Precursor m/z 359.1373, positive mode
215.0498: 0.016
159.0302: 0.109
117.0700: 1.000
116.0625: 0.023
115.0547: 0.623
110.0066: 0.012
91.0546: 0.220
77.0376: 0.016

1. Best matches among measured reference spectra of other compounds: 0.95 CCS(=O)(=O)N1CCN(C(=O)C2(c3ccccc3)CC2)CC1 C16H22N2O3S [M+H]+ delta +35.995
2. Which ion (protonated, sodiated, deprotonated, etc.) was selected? [M+Na]+
3. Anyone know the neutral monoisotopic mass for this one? 336.1474
4. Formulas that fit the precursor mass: C20H20N2O3 (+2.0 ppm), C10H18F6N6 (-4.9 ppm), C25H20O (-9.9 ppm); 52 CHNOPSFCl formulas within 10 ppm
5. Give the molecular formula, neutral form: C20H20N2O3
6. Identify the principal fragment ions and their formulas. 159.0302 C7H6NNaO2+; 117.0700 C9H9+; 115.0547 C9H7+; 91.0546 C7H7+
7. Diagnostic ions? 91.0546 = benzyl/tropylium
8. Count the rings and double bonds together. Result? 12
9. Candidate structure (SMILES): COC(=O)c1cccc(C(=O)N(C2CC2)C2CCc3ccccc32)n1
10. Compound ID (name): methyl 6-[cyclopropyl(2,3-dihydro-1H-inden-1-yl)carbamoyl]pyridine-2-carboxylate
11. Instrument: Bruker timsTOF Pro 2
12. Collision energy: 60 eV
13. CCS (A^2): 184.4
